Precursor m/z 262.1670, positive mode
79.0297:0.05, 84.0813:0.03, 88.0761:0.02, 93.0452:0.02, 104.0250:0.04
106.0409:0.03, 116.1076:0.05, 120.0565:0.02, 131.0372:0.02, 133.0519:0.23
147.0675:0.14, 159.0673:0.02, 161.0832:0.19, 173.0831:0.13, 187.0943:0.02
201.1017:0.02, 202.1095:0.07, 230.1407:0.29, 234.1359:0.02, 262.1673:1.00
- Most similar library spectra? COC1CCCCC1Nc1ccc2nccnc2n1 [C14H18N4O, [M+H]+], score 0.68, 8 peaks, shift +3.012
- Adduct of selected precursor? [M+H]+
- Candidate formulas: C13H19N5O (+2.9 ppm), C12H24ClN3O (-4.1 ppm), C12H23NO5 (+8.0 ppm); 8 CHNOPSFCl formulas within 10 ppm
- Based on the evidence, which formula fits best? C13H19N5O
- Compute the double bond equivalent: 7
- Can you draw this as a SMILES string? COCCN1CCCN(c2nccnc2C#N)CC1
- Identify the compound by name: 3-[4-(2-methoxyethyl)-1,4-diazepan-1-yl]pyrazine-2-carbonitrile
- Instrument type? Bruker timsTOF Pro 2
- CE: 20/40/60 eV combined
- Collision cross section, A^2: 155.4
